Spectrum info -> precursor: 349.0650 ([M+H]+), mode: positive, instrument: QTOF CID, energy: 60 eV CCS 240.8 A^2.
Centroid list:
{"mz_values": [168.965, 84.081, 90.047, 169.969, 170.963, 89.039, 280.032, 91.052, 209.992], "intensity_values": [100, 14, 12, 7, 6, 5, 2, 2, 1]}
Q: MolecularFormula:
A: C15H17BrN4O
Q: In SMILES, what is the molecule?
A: O=C(Cc1ccccc1Br)N1CCCC1Cn1ccnn1
